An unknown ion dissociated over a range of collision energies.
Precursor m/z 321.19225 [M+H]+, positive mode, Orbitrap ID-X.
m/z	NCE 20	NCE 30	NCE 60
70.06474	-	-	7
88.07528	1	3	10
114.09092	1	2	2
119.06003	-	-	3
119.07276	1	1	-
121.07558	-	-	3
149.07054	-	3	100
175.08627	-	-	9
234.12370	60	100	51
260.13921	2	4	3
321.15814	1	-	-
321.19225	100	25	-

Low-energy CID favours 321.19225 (C16H25N4O3+), whereas high-energy CID favours 149.07054 (C8H9N2O+).
- Anyone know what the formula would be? C16H24N4O3
- Deduced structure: C(CO)N1CCN(c2ccc(C(=O)N3CCOCC3)cn2)CC1
